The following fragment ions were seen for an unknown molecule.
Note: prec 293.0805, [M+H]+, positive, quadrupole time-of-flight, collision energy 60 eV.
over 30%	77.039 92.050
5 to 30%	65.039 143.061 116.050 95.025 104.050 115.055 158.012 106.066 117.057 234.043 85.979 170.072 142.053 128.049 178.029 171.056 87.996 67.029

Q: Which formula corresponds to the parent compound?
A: C13H13ClN4O2
Q: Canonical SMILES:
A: C(Nc1cnn(-c2ccccc2)c(=O)c1Cl)C(=O)NC
Q: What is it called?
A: 2-[(5-chloro-6-oxo-1-phenyl-1,6-dihydropyridazin-4-yl)amino]-N-methylacetamide
